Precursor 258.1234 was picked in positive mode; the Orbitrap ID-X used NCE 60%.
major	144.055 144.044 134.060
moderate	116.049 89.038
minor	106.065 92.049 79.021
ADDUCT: [M+H]+
CANDIDATE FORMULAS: C14H15N3O2 (-1.2 ppm), C6H17ClFN7O (-2.3 ppm), C9H15F4N3O (+3.9 ppm), C9H18F3N3S (-4.8 ppm); 9 CHNOPSFCl formulas within 5 ppm
FORMULA: C14H15N3O2
FRAGMENTS: 144.044 C9H6NO+, 116.049 C8H6N+
RDBE: 9
SMILES: NC(=O)C1CCN(C(=O)c2ccc3[nH]ccc3c2)C1
